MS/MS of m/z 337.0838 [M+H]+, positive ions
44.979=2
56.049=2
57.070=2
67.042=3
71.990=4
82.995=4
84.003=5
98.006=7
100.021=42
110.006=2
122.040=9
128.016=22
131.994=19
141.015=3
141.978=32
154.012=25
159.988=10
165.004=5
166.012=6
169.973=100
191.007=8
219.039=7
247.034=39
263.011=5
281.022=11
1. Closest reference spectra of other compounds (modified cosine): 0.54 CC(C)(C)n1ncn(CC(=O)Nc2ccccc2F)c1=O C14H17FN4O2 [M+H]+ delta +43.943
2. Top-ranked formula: C16H17FN2OS2
3. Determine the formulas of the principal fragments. 281.022 C12H10FN2OS2+, 247.034 C12H8FN2OS+, 169.973 C6H4NOS2+
4. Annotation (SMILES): CCC(C)Sc1nc2c(c(=O)n1-c1ccc(F)cc1)SCC2
5. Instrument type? Orbitrap ID-X
6. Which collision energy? 60% (normalized)
